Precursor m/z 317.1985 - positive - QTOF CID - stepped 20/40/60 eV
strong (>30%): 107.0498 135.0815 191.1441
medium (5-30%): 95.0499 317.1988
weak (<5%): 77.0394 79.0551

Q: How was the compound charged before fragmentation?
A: [M+H]+
Q: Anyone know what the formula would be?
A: C17H24N4O2
Q: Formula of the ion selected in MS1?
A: C17H25N4O2+
Q: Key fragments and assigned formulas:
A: 191.1441 C13H19O+; 135.0815 C9H11O+; 107.0498 C7H7O+
Q: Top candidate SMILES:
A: CC(C)COc1ccc(C(C)(C)C(=O)NCc2nnc[nH]2)cc1
Q: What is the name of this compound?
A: 2-methyl-2-[4-(2-methylpropoxy)phenyl]-N-[(4H-1,2,4-triazol-3-yl)methyl]propanamide
